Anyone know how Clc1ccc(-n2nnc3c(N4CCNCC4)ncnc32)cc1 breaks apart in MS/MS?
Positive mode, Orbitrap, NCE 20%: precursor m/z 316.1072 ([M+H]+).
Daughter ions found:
s above 30% of base peak: 273.0647 [C12H10ClN6+] 316.1068 [C14H15ClN7+]
m 5-30%: 70.0649 [C4H8N+] 245.0586
